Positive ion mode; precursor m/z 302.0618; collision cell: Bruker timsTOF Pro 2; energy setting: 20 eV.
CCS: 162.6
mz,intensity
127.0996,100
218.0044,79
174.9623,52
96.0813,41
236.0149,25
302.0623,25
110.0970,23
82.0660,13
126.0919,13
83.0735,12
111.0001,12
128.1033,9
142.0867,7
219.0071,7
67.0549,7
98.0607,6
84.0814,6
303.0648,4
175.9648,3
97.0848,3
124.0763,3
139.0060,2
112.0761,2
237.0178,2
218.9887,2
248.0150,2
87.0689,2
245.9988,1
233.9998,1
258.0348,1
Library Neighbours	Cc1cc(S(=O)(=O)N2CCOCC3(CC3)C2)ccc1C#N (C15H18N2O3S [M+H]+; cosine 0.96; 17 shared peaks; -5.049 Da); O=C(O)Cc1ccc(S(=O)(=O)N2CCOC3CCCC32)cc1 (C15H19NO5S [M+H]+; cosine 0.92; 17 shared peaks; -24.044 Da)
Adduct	[M+H]+
Candidate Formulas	C14H11F4NS (-1.0 ppm), C10H17ClFNO4S (-1.9 ppm), C13H16ClNO3S (+1.9 ppm), C22H7NO (+5.8 ppm), C9H16ClNO8 (-6.4 ppm); 51 CHNOPSFCl formulas within 10 ppm
Formula	C13H16ClNO3S
Groups	sulfonamide; benzene ring; morpholine; aryl chloride
Smiles	O=S(=O)(c1ccc(Cl)cc1)N1CCOC2(CCC2)C1
Name	8-(4-chlorobenzenesulfonyl)-5-oxa-8-azaspiro[3.5]nonane
